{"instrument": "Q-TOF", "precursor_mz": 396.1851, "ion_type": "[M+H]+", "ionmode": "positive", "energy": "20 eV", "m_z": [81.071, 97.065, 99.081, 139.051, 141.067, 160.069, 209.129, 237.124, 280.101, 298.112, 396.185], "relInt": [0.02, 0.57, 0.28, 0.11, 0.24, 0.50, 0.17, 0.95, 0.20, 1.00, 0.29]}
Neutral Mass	395.1769
Formula	C18H23F2N5O3
Smiles	Cc1nn(C)c(OCC2CCCCO2)c1C(=O)NCc1nccc(C(F)F)n1
